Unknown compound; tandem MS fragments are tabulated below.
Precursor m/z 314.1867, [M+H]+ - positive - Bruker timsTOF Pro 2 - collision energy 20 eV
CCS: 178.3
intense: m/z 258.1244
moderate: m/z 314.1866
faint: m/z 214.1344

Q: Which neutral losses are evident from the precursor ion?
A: C4H8 (butene) to 258.1244
Q: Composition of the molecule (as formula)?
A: C18H23N3O2
Q: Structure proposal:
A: Cc1ccc2ncnc(N3CCCC3C(=O)OC(C)(C)C)c2c1
